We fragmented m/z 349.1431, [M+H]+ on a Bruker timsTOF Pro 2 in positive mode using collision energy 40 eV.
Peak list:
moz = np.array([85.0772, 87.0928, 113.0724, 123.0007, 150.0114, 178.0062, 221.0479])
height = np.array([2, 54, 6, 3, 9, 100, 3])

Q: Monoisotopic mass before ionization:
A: 348.1353
Q: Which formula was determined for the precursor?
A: C17H22ClN4O2+
Q: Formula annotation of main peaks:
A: 178.0062 C9H5ClNO+; 150.0114 C8H5ClN+; 113.0724 C5H9N2O+; 87.0928 C4H11N2+
Q: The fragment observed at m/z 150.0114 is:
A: C8H5ClN+
Q: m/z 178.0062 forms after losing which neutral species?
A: C8H17N3O
Q: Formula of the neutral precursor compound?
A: C17H21ClN4O2
Q: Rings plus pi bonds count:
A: 9
Q: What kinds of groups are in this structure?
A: amide, urea, benzene ring, indole, piperazine, aryl chloride
Q: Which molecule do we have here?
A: 4-(5-chloro-1H-indole-2-carbonyl)-N-(propan-2-yl)piperazine-1-carboxamide
Q: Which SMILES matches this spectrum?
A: c1(C(=O)N2CCN(C(=O)NC(C)C)CC2)cc2cc(Cl)ccc2[nH]1
